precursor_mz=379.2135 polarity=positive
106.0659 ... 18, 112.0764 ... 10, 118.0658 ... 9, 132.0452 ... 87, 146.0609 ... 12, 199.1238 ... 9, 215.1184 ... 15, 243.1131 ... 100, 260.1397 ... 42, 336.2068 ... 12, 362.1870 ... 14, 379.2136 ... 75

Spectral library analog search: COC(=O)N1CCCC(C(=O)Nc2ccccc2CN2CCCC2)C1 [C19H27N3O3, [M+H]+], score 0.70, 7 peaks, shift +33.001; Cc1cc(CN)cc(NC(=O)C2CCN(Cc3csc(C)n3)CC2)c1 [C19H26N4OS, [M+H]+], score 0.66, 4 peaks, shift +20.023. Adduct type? [M+H]+. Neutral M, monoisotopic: 378.2056. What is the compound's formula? C22H26N4O2. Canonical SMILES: NC(=O)N1CCC(C(=O)Nc2ccccc2CN2CCc3ccccc32)CC1. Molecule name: N4-{2-[(2,3-dihydro-1H-indol-1-yl)methyl]phenyl}piperidine-1,4-dicarboxamide. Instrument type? Bruker timsTOF Pro 2. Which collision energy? stepped 20/40/60 eV. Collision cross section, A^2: 184.6.
